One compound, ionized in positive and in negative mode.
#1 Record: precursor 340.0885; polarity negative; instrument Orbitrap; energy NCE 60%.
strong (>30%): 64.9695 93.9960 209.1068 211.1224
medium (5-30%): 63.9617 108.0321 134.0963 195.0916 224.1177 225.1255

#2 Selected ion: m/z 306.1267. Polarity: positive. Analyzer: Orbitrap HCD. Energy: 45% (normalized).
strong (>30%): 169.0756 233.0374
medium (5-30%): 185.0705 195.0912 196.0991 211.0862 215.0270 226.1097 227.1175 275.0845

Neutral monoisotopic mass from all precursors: 305.1191 from 340.0885 as [M+Cl]-; 305.1194 from 306.1267 as [M+H]+.
Formula	C15H19N3O2S
Fragments	from the [M+H]+ precursor, 233.0374 C11H9N2O2S+; 215.0270 C11H7N2OS+; 196.0991 C13H12N2+; 195.0912 C13H11N2+; 169.0756 C11H9N2+
Smiles	CNS(=O)(=O)c1cccnc1Nc1cccc(C(C)C)c1
